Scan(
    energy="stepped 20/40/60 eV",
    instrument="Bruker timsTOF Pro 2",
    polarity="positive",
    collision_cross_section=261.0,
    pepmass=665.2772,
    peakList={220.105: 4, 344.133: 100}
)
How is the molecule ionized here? [2M+Na]+. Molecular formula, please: C14H19N5O4. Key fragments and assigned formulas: 344.133 C14H19N5NaO4+.
